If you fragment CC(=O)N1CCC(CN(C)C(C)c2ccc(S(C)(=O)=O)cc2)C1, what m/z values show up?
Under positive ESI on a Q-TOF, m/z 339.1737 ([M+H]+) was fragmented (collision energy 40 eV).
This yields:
183.048:19[C9H11O2S+] 157.134:50[C8H17N2O+] 139.124:7[C8H15N2+] 126.092:12[C7H12NO+] 121.065:100 115.123:36[C6H15N2+] 104.062:6[C8H8+] 84.081:49[C5H10N+]
Collision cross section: 169.9
